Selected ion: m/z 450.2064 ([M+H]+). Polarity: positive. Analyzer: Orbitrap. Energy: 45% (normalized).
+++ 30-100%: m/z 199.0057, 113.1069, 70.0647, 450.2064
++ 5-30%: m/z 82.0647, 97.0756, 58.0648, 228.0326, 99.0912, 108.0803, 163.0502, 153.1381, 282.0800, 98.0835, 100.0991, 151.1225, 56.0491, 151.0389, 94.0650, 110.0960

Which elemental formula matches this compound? C22H31N3O5S. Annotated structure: CN1CCN(CC#CCOC2CCN(S(=O)(=O)c3ccc4c(c3)OCCO4)CC2)CC1.
